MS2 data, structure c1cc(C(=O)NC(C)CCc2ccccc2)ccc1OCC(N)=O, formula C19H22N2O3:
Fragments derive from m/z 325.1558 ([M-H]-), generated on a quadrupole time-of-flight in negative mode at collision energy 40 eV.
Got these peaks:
strong (>30%): 92.051 267.151
medium (5-30%): 92.026 268.132
weak (<5%): 93.036 107.047 135.034
Collision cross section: 191.1
